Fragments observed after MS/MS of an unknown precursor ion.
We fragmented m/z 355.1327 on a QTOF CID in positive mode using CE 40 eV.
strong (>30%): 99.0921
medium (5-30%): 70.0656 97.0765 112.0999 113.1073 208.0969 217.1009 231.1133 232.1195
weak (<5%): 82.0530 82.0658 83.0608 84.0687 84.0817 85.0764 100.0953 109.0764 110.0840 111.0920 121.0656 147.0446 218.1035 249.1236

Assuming [M+H]+, subtracting the adduct gives 355.1327 - 1.0073 = 354.1254 Da for the neutral.
How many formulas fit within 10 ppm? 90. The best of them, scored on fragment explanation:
C14H16F2N6O3 +0.6 ppm, 98%
C12H18F4N6S +1.3 ppm, 98%
C16H22N2O5S +1.4 ppm, 98%
C17H15FN6O2 +3.9 ppm, 98%
Equal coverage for C16H22N2O5S and C14H16F2N6O3 in the MS/MS; the formula we report is C16H22N2O5S (+1.4 ppm, RDBE 7).
Consistent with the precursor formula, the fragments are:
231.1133 C13H15N2O2+, loss of C3H8O3S
217.1009 C9H17N2O2S+, loss of C7H6O3
208.0969 C11H14NO3+, loss of C5H9NO2S
113.1073 C6H13N2+, loss of C10H10O5S
112.0999 C6H12N2+, loss of C10H11O5S
111.0920 C6H11N2+, loss of C10H12O5S
99.0921 C5H11N2+, loss of C11H12O5S
97.0765 C5H9N2+, loss of C11H14O5S
70.0656 C4H8N+, loss of C12H15NO5S
Fragment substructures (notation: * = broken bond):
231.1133 *C(=O)c1cccc(OCCN2CCN(*)CC2)c1
217.1009 *CCN1CCN(S(=O)(=O)C2CC2)CC1
113.1073 *CCN1CCN(*)CC1
112.0999 *CCN1CCN(*)CC1
Our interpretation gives 3-{2-[4-(cyclopropanesulfonyl)piperazin-1-yl]ethoxy}benzoic acid (C16H22N2O5S): O=C(O)c1cccc(OCCN2CCN(S(=O)(=O)C3CC3)CC2)c1
